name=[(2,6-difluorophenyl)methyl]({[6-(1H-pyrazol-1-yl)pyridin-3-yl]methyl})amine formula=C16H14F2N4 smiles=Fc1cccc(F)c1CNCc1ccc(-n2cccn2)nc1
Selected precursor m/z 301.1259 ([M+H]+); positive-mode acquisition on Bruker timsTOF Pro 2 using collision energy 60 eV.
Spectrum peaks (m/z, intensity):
| m/z | rel. int. |
|---|---|
| 78.035 | 22 |
| 91.055 | 11 |
| 92.050 | 25 |
| 117.058 | 39 |
| 119.061 | 10 |
| 127.036 | 100 |
| 131.061 | 25 |
| 146.072 | 19 |
Collision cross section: 164.0
